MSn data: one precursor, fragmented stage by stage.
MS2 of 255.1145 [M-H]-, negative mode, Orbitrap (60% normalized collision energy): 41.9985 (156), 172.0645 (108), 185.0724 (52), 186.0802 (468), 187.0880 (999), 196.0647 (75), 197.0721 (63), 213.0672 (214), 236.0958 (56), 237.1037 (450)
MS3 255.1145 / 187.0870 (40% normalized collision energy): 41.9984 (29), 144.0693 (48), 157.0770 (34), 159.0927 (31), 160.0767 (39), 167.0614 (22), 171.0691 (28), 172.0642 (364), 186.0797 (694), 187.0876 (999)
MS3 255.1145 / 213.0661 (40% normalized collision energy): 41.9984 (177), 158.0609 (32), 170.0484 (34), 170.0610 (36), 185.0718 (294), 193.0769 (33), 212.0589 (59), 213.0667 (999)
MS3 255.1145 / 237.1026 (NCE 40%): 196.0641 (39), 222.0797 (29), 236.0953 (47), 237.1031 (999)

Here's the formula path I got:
C15H15N2O2-, minus C4H4O gives C11H11N2O-
C15H15N2O2-, minus C3H6 gives C12H9N2O2-
C15H15N2O2-, minus H2O gives C15H13N2O-
Formula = C15H16N2O2
Smiles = O=c1cc(C)c2cc(NC(=O)C3CC3)c(C)cc2[nH]1
